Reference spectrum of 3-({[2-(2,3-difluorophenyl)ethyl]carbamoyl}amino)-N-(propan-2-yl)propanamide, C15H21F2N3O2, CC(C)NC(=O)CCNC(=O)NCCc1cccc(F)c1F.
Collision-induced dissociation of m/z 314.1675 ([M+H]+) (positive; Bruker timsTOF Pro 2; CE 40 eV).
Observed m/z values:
m/z  Abundance  label
141.051  100  C8H7F2+
114.092  57  C6H12NO+
131.119  33  C6H15N2O+
115.051  25  C4H7N2O2+
157.097  19  C7H13N2O2+
72.045  15  C3H6NO+
98.024  13  C4H4NO2+
158.078  11  C8H10F2N+
